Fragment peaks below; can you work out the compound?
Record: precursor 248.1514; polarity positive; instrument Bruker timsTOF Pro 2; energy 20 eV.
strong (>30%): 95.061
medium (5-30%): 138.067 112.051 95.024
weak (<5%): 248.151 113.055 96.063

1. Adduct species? [M+H]+
2. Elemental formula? C12H17N5O
3. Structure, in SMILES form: CC(NC(=O)c1ccnn1C(C)C)c1cn[nH]c1
